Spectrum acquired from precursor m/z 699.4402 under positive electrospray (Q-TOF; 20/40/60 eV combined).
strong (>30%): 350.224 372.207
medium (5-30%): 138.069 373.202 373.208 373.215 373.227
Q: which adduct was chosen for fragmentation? [2M+H]+. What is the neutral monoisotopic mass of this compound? 349.2166. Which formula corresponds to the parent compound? C19H28FN3O2. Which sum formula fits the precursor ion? C38H57F2N6O4+. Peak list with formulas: 138.069 C8H9FN+. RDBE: 7. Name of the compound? 1-{2-[(4-fluoro-3-methylphenyl)amino]acetyl}-N-methyl-N-(propan-2-yl)piperidine-4-carboxamide. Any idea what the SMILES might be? Cc1cc(NCC(=O)N2CCC(C(=O)N(C)C(C)C)CC2)ccc1F.
